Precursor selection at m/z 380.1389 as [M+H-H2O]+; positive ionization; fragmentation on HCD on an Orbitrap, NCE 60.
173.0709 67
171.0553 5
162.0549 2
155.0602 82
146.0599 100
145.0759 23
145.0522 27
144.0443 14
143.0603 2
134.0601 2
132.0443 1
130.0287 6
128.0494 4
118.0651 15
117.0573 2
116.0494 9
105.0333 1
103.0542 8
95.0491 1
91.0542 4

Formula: C24H19N3O3
Groups: amide; ketone; benzene ring
Smiles: Cn1nc(CNC(=O)c2ccccc2C(=O)c2ccccc2)c2ccccc2c1=O
